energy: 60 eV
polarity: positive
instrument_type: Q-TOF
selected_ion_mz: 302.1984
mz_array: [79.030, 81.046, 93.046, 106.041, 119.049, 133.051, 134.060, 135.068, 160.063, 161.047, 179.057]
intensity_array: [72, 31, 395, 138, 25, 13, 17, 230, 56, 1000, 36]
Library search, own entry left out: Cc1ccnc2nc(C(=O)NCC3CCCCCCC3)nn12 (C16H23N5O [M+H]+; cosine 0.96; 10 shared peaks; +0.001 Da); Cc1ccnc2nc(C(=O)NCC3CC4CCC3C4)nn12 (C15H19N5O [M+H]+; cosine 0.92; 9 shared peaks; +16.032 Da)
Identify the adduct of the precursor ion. [M+H]+
Which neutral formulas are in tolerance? C13H24FN5O2 (-0.9 ppm), C8H25ClFN9 (+1.9 ppm), C16H23N5O (+2.9 ppm), C15H28ClN3O (-3.2 ppm); 10 CHNOPSFCl formulas within 10 ppm
From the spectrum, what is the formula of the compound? C16H23N5O
Exercise: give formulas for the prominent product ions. 161.047 C7H5N4O+; 160.063 C7H6N5+; 135.068 C6H7N4+
Please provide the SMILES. Cc1ccnc2nc(C(=O)N3CCCC3CC(C)(C)C)nn12
